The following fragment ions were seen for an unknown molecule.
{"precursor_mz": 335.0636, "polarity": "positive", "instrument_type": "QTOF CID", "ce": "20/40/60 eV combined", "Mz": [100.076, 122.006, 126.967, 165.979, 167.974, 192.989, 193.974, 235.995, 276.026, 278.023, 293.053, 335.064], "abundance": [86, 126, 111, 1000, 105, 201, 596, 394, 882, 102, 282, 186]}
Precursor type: [M+H]+. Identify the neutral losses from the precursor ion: C2H2O (ketene) to 293.053. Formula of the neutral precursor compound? C14H14N4O2S2. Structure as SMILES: CC(=O)NC(C)(C)c1noc(-c2cnc(-c3ccsc3)s2)n1.
